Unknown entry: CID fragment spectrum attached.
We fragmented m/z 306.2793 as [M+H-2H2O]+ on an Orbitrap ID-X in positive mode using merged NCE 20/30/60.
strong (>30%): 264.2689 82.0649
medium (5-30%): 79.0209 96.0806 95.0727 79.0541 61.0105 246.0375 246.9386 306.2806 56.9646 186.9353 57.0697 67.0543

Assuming [M+H-2H2O]+, what neutral mass results? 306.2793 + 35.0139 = 341.2932 Da.
Only C20H39NO3 is consistent with the accurate mass at 5 ppm (+0.5 ppm, RDBE 2).
Main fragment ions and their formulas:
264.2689 C18H34N+, loss of ketene (C2H2O); d18:1 sphingoid base
96.0806 C6H10N+, loss of C14H26O
95.0727 C6H9N+, loss of C14H27O
82.0649 C5H8N+, loss of C15H28O
79.0541 C6H7+, loss of C14H29NO
67.0543 C5H7+, loss of C15H29NO
57.0697 C4H9+, loss of C16H27NO; butyl cation
Compound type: Ceramides
Identification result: N-acetylsphingosine (C20H39NO3) with SMILES CCCCCCCCCCCCCC=CC(O)C(CO)NC(C)=O.
Note: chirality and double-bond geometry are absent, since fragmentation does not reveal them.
